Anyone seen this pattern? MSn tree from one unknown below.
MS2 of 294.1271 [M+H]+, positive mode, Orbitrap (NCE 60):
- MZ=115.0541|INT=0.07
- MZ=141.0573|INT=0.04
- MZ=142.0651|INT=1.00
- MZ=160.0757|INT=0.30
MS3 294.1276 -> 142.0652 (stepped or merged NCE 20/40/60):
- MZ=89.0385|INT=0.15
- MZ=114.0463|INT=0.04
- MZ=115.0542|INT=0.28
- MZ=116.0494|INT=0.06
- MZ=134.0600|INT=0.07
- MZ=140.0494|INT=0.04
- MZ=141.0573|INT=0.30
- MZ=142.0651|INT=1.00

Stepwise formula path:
C14H20N3O2S+ -(C4H12N2O2S)-> C10H8N+
formula: C14H19N3O2S
smiles: CN(C)S(=O)(=O)CCNCc1cccc2cccnc12
